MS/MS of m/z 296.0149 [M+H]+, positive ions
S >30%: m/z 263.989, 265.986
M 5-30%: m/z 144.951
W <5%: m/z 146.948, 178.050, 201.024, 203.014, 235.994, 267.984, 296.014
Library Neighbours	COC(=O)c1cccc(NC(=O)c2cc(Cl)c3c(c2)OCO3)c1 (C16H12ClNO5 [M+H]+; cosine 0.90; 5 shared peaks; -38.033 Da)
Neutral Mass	295.0070
Candidate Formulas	C6H16Cl2N3O2PS (-0.6 ppm), C6H9F4N3O2S2 (+1.3 ppm), C13H10ClNO3S (+2.1 ppm), C11H6FN3O4S (+4.5 ppm), C13H7ClFNO4 (+9.7 ppm); 60 CHNOPSFCl formulas within 10 ppm
Formula	C13H10ClNO3S
Fragments	263.989 C12H7ClNO2S+; 144.951 C5H2ClOS+
Groups	ester; amide; methoxy; benzene ring; thiophene; aryl chloride
Smiles	Clc1ccc(C(=O)Nc2cccc(C(=O)OC)c2)s1
Instrument	Bruker timsTOF Pro 2
Collision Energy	20 eV
Ccs	166.9
